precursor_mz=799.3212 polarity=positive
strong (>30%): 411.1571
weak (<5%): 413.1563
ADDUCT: [2M+Na]+
FORMULA: C20H25ClN4O2
RDBE: 10
INSTRUMENT: Bruker timsTOF Pro 2
COLLISION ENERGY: 60 eV
CCS: 270.2
